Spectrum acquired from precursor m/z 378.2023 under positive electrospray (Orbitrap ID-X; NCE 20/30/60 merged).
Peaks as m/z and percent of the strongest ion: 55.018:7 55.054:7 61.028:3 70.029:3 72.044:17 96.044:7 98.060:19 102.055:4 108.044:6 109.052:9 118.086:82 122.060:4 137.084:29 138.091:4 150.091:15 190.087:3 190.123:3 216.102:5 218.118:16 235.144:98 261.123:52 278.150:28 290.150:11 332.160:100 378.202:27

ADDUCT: [M+H]+
FRAGMENTS: 332.160 C17H22N3O4+; 261.123 C14H17N2O3+; 235.144 C13H19N2O2+; 137.084 C8H11NO+; 118.086 C5H12NO2+
FORMULA: C19H27N3O5
SMILES: CCOC(=O)CCNC(=O)NCC1CC(=O)N(c2ccc(OCC)cc2)C1
